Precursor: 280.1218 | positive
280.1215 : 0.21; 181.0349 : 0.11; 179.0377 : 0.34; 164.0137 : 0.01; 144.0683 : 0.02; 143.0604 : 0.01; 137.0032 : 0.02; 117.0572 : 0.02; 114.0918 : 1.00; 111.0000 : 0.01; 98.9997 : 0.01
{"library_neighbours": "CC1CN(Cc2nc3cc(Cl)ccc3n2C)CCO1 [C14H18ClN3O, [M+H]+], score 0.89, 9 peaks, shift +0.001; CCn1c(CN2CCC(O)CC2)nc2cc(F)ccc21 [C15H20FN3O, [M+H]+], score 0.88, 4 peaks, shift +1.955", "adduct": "[M+H]+", "candidate_formulas": "C14H18ClN3O (+2.4 ppm), C12H17N5OS (-3.1 ppm), C9H18ClF4N3 (+7.1 ppm), C9H18FN5O2S (-7.2 ppm), C17H14FN3 (-9.5 ppm); 24 CHNOPSFCl formulas within 10 ppm", "formula": "C14H18ClN3O", "fragments": "179.0377 C9H8ClN2+, 114.0918 C6H12NO+", "rdbe": "7", "smiles": "n1c(CN2CCOCC2C)n(C)c2ccc(Cl)cc12", "instrument": "Bruker timsTOF Pro 2", "collision_energy": "20/40/60 eV combined", "ccs": "165.8"}
